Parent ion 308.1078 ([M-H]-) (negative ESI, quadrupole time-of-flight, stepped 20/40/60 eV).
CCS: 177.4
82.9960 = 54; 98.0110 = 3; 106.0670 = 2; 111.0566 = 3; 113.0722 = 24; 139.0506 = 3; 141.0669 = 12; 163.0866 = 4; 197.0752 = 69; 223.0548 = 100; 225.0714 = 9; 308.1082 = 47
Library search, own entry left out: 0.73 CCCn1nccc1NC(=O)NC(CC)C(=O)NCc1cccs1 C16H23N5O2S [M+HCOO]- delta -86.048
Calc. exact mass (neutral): 309.1147
Molecular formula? C14H19N3O3S
Structure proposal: C=CCNC(=O)C(=O)NCC(=O)NC(CC)c1cccs1
